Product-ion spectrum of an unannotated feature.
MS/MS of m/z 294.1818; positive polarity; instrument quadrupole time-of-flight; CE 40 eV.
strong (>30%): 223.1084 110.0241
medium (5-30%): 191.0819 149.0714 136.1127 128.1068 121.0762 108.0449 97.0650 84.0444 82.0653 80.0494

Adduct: [M+H]+
Precursor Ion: C15H24N3O3+
Fragments: 223.1084 C11H15N2O3+; 191.0819 C10H11N2O2+; 136.1127 C9H14N+; 110.0241 C5H4NO2+; 108.0449 C6H6NO+; 97.0650 C6H9O+; 82.0653 C5H8N+; 80.0494 C5H6N+
Neutral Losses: C4H9N (pyrrolidine) to 223.1084
Formula: C15H23N3O3
Rdbe: 6
Smiles: COC1CC(CN2CCCC2)N(C(=O)c2cc(C)on2)C1
